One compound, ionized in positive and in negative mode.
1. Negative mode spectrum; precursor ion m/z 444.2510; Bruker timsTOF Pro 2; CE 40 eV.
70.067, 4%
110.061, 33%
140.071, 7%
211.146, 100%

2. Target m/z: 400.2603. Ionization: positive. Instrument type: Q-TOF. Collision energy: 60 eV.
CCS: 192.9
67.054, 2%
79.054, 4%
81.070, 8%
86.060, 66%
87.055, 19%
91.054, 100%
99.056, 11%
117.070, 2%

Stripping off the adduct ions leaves 399.2528 from 444.2510 as [M+HCOO]-; 399.2530 from 400.2603 as [M+H]+.
{"formula": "C23H33N3O3", "fragments": "from the [M+H]+ precursor, 99.056 C4H7N2O+; 91.054 C7H7+; 87.055 C3H7N2O+; 86.060 C4H8NO+; 81.070 C6H9+", "smiles": "CC(=O)N1CCN(C(=O)NC(c2ccccc2)C2CCC2)CCC12CCOCC2"}
